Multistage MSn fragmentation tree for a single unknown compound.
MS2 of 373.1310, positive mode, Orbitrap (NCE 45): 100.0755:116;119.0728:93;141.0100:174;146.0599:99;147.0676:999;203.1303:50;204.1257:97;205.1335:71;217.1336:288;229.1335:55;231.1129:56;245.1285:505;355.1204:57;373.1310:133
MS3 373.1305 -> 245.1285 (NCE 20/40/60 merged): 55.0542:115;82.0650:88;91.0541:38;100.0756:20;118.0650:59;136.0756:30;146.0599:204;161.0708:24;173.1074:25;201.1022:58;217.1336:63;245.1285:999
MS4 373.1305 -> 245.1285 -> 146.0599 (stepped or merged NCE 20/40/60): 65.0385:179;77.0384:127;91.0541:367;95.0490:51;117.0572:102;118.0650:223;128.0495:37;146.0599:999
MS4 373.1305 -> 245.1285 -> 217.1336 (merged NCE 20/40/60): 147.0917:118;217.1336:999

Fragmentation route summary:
C20H22ClN2O3+ -(C6H5ClO)-> C14H17N2O2+ -(C5H9NO)-> C9H8NO+
C20H22ClN2O3+ -(C6H5ClO)-> C14H17N2O2+ -(CO)-> C13H17N2O+
1. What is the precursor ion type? [M+H]+
2. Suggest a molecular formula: C20H21ClN2O3
3. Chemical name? 2-(4-chlorophenoxy)-N-[4-methyl-3-(2-oxopiperidin-1-yl)phenyl]acetamide
4. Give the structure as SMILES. O=C(COc1ccc(Cl)cc1)Nc1ccc(C)c(N2CCCCC2=O)c1
